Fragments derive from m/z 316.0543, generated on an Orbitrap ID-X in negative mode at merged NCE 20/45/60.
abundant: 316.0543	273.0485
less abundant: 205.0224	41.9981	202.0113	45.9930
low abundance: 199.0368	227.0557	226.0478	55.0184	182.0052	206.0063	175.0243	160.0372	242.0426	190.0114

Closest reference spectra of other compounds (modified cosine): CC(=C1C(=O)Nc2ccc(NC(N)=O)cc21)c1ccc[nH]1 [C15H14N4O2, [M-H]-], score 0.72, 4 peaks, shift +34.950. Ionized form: [M-H]-. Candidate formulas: C10H21ClNO4PS (-0.5 ppm), C10H7N9O4 (-1.7 ppm), C12H14Cl2FN5 (+1.7 ppm), C12H10F3N3O4 (-2.4 ppm), C18H8FN3O2 (+4.8 ppm); 33 CHNOPSFCl formulas within 5 ppm. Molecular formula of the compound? C12H10F3N3O4. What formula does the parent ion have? C12H9F3N3O4-. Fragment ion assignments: 273.0485 C11H8F3N2O3-; 45.9930 NO2-; 41.9981 CNO-. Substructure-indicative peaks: 41.9981 = cyanate. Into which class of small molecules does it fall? Azolidines / Imidazolidines. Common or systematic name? nilutamide. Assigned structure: CC1(C)NC(=O)N(c2ccc([N+](=O)[O-])c(C(F)(F)F)c2)C1=O.
